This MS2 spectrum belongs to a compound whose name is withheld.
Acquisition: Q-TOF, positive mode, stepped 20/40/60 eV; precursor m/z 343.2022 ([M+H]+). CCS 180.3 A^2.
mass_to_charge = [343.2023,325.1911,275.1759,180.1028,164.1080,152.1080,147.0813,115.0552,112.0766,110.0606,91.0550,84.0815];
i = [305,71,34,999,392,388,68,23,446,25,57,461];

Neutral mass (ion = [M+H]+): 343.2022 - 1.0073 = 342.1949 Da.
Mass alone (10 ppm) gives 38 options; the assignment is C20H26N2O3, error +1.7 ppm, RDBE 9.
Major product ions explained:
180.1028 C10H14NO2+, loss of C10H13NO
164.1080 C10H14NO+, loss of C10H13NO2
152.1080 C9H14NO+, loss of C11H13NO2
112.0766 C6H10NO+, loss of C14H17NO2
84.0815 C5H10N+, loss of C15H17NO3; tetrahydropyridinium (piperidine type)
Structure: COc1cccc(C2(NC(=O)C3CCCN(C(=O)C4CC4)C3)CC2)c1 (C20H26N2O3).
